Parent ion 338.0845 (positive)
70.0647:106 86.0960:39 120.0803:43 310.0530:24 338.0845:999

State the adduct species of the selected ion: [M+H]+. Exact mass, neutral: 337.0773. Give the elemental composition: C19H15NO3S. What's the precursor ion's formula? C19H16NO3S+. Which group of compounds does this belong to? Benzenoids / Naphthalenes. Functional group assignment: sulfone; benzene ring. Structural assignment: CCS(=O)(=O)c1ccc2oc(-c3ccc4ccccc4c3)nc2c1. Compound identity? Ezutromid. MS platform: Orbitrap ID-X. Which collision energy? 20% (normalized).
